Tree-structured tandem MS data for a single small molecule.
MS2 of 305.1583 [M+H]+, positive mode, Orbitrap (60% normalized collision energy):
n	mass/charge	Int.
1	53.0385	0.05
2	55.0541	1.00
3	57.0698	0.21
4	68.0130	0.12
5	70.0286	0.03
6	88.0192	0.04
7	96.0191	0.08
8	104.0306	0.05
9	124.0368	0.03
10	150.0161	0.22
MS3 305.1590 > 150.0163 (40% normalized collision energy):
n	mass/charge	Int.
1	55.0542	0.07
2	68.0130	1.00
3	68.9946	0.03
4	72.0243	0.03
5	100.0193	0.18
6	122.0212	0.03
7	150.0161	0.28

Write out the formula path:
C13H20F3N4O+ -(C8H17N3)-> C5H3F3NO+
Neutral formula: C13H19F3N4O
Give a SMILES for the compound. CC(C)(C)n1cc(C(=O)N(CC(F)(F)F)C2CCC2)nn1
